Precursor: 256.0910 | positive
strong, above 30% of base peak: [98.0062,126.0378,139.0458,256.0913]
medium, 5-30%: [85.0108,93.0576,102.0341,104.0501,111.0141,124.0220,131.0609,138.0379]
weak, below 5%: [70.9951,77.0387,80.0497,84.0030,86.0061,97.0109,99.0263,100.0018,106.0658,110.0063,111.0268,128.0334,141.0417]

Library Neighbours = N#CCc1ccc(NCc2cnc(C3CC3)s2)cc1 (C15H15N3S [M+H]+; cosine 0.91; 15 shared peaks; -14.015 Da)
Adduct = [M+H]+
Formula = C14H13N3S
Precursor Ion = C14H14N3S+
Diagnostic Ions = 77.0387 = phenyl
Smiles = N#Cc1ccc(NCc2cnc(C3CC3)s2)cc1
Instrument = Bruker timsTOF Pro 2
Collision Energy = stepped 20/40/60 eV
Ccs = 166.7
